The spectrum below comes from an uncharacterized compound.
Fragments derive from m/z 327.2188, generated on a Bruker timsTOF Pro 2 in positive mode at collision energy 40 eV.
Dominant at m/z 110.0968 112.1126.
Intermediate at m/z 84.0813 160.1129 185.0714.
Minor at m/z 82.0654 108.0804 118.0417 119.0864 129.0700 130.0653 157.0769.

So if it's [M+H]+, the molecule itself is 327.2188 - 1.0073 = 326.2115 Da.
Taking C19H26N4O from the 20 candidates at 10 ppm (+2.6 ppm error, RDBE 9).
Identify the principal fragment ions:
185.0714 C11H9N2O+, loss of C8H18N2
160.1129 C11H14N+, loss of C8H13N3O
157.0769 C10H9N2+, loss of C9H18N2O
112.1126 C7H14N+, loss of C12H13N3O
110.0968 C7H12N+, loss of C12H15N3O
108.0804 C7H10N+, loss of C12H17N3O
84.0813 C5H10N+, loss of C14H17N3O; tetrahydropyridinium (piperidine type)
Best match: N-(1-ethylpiperidin-4-yl)-4-[(1H-imidazol-1-yl)methyl]-N-methylbenzamide (C19H26N4O), SMILES CCN1CCC(N(C)C(=O)c2ccc(Cn3ccnc3)cc2)CC1
